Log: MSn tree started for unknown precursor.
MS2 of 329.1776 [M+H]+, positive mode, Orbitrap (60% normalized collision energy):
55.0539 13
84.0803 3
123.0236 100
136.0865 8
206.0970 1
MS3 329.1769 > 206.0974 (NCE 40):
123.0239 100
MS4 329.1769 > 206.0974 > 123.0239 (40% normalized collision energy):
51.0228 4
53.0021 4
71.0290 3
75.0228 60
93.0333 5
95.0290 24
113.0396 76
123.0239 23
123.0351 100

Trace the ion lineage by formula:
C18H22FN4O+ -(C6H9N3)-> C12H13FNO+ -(C5H9N)-> C7H4FO+
So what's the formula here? C18H21FN4O
Which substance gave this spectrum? 2-[4-(CYCLOPROPYLMETHYL)-4H-1,2,4-TRIAZOL-3-YL]-1-(2-FLUOROBENZOYL)PIPERIDINE
Which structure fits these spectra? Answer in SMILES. n1(CC2CC2)cnnc1C1CCCCN1C(=O)c1ccccc1F
